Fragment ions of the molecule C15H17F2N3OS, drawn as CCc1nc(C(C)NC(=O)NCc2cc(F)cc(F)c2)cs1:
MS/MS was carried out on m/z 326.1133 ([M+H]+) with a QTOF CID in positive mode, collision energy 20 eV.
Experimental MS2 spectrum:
peak	M/Z	Int. (%)	annotation
1	140.0539	100
2	157.0802	15
3	183.0594	7	C8H11N2OS+
4	326.1143	4	C15H18F2N3OS+
